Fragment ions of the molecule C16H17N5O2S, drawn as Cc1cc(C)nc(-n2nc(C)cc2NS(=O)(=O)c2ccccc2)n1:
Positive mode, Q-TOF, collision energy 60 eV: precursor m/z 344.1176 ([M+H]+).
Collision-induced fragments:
**small peaks (0-5%)** 138.091,160.088,161.087,186.091,188.095
**mid-size peaks (5-30%)** 81.048,95.061,96.069,107.061,109.077,122.073,123.080,136.088,187.099
**big peaks (30-100%)** 163.098
